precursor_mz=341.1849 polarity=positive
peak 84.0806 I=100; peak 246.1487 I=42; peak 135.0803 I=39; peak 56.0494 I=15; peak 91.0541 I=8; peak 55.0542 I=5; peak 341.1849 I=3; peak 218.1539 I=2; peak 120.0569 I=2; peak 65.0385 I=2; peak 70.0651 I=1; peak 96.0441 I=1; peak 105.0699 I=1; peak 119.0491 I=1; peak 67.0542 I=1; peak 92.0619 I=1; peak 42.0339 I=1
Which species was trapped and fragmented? [M+H]+. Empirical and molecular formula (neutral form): C20H24N2O3. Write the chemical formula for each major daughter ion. 246.1487 C15H20NO2+; 135.0803 C9H11O+; 84.0806 C5H10N+. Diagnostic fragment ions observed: 91.0541 = benzyl/tropylium; 84.0806 = tetrahydropyridinium (piperidine type). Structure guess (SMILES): COc1ccc(CC(=O)N2CCCC(Oc3ccncc3)C2)cc1C. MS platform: Orbitrap ID-X, MSn scans merged into one pseudo-MS2. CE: stepped or merged NCE 15/20/40/60.
